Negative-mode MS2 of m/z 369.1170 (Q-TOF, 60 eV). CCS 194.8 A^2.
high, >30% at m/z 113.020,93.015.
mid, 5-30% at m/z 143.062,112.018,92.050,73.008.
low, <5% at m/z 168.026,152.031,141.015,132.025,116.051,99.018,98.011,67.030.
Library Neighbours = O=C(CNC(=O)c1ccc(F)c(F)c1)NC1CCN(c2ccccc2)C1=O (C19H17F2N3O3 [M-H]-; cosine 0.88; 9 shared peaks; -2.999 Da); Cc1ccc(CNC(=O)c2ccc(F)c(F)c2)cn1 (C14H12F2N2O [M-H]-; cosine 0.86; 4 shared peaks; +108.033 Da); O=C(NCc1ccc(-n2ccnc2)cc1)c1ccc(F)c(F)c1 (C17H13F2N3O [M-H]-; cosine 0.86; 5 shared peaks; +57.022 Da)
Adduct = [M-H]-
Neutral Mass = 370.1241
Candidate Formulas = C19H16F2N4O2 (+0.4 ppm), C14H16F6N4O (+3.9 ppm), C19H25ClFO2P (-5.9 ppm), C11H21ClF2N8S (-6.4 ppm), C16H20F2N4O2S (-8.7 ppm); 114 CHNOPSFCl formulas within 10 ppm
Formula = C19H16F2N4O2
Groups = amide, benzene ring, imidazole, aryl fluoride
Smiles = O=C(NCC(=O)NCc1ccccc1-n1ccnc1)c1ccc(F)c(F)c1
Name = 2-[(3,4-difluorophenyl)formamido]-N-{[2-(1H-imidazol-1-yl)phenyl]methyl}acetamide
